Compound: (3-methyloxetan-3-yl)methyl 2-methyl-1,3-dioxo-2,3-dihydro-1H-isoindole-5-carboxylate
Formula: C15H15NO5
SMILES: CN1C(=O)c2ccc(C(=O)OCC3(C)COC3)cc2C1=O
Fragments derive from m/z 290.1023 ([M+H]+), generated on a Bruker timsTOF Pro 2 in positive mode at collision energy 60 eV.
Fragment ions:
74.015 (110, C6H2+), 75.023 (557, C6H3+), 103.018 (999, C7H3O+), 121.029 (20, C7H5O2+), 160.040 (30, C9H6NO2+)
CCS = 167.0
